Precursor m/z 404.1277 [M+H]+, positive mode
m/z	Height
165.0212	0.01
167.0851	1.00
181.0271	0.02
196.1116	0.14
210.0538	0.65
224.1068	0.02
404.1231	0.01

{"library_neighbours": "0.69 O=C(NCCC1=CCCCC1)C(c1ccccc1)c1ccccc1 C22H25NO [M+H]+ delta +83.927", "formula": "C22H18ClN5O", "smiles": "O=C(NCc1nnnn1-c1ccc(Cl)cc1)C(c1ccccc1)c1ccccc1", "instrument": "Orbitrap ID-X", "collision_energy": "NCE 20"}
